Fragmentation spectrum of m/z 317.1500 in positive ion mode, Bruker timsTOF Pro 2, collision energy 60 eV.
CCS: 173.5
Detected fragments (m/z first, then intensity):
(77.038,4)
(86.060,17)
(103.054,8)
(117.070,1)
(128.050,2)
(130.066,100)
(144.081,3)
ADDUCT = [M+H]+
PRECURSOR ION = C17H21N2O4+
FORMULA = C17H20N2O4
GROUPS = carboxylic acid, amide, benzene ring, indole, morpholine
SMILES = C(=O)(CCc1ccc2[nH]ccc2c1)N1CCOCC1CC(=O)O
NAME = 2-{4-[3-(1H-indol-5-yl)propanoyl]morpholin-3-yl}acetic acid
